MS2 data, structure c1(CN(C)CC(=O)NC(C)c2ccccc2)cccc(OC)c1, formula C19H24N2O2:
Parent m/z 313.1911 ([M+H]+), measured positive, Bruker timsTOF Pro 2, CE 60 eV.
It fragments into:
# high (>30%)
91.0546 [C7H7+], 121.0651 [C8H9O+]
# mid (5-30%)
77.0391 [C6H5+], 78.0466 [C6H6+], 105.0705 [C8H9+], 106.0418 [C7H6O+]
# low (<5%)
79.0541 [C6H7+], 103.0547 [C8H7+]
Collision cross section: 178.6
